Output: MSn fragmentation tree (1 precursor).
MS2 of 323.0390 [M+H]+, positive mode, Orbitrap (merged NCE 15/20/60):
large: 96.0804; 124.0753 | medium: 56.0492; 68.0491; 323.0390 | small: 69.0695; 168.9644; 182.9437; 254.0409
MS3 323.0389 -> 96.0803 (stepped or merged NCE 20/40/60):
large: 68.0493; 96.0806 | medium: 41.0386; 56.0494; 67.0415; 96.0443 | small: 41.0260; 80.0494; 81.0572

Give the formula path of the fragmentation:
C14H16BrN2O2+ -(C8H6BrNO2)-> C6H10N+
Which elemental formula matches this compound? C14H15BrN2O2. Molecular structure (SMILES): C1C(NC(=O)c2ccc(Br)cc2)CC(=O)N1C1CC1. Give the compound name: 4-bromo-N-(1-cyclopropyl-5-oxopyrrolidin-3-yl)benzamide.
